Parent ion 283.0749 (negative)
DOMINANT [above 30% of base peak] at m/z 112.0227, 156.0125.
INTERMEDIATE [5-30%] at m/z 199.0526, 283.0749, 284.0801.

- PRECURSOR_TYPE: [M-H]-
- Monoisotopic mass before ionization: 284.0831
- Formulas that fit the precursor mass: C12H16N2O4S (-3.2 ppm), C8H9F5N6 (+4.5 ppm), C20H12O2 (-5.5 ppm), C8H12N8O2S (+6.3 ppm); 43 CHNOPSFCl formulas within 10 ppm
- Give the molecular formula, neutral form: C12H16N2O4S
- Anyone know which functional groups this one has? carboxylic acid; amide; morpholine; thiazole
- Suggested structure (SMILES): Cc1nc(C(=O)N2CCOC(CC(=O)O)C2)c(C)s1
- Compound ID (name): 2-[4-(2,5-dimethyl-1,3-thiazole-4-carbonyl)morpholin-2-yl]acetic acid
- Instrument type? Bruker timsTOF Pro 2
- Collision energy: 20 eV
- CCS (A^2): 183.5
